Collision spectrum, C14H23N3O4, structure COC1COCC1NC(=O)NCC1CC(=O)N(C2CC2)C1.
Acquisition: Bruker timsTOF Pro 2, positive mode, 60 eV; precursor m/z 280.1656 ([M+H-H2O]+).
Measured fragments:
high (over 30%): [80.0501 [C5H6N+]; 82.0295 [C4H4NO+]; 93.0455 [C5H5N2+]; 98.0607 [C5H8NO+]; 108.0327 [C5H4N2O+]; 121.0403 [C6H5N2O+]; 164.0822 [C8H10N3O+]; 176.0821 [C9H10N3O+]]
mid (5 to 30%): [80.0376 [C4H4N2+]; 94.0525 [C5H6N2+]; 107.0612 [C6H7N2+]; 119.0612 [C7H7N2+]; 122.0483 [C6H6N2O+]; 123.0554 [C6H7N2O+]; 135.0557 [C7H7N2O+]; 162.0669 [C8H8N3O+]]
Ion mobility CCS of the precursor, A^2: 166.1
